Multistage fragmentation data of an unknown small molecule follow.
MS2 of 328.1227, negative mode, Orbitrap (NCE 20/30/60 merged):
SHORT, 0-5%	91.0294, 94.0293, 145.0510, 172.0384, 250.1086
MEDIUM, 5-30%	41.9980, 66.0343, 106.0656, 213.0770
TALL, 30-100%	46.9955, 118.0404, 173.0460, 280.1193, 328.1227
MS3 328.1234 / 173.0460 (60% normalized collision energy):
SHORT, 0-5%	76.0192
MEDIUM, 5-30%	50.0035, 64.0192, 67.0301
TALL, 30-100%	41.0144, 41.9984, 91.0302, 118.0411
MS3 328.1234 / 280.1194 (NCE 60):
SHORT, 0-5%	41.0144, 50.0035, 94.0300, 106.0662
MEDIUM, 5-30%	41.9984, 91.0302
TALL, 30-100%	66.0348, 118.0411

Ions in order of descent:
C16H18N5OS-, minus C8H13NS gives C8H5N4O-
C16H18N5OS-, minus CH4S gives C15H14N5O-
What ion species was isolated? [M-H]-
State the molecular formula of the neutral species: C16H19N5OS
Proposed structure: CSCCC(C(=O)NCc1nnc2ccccn12)n1cccc1
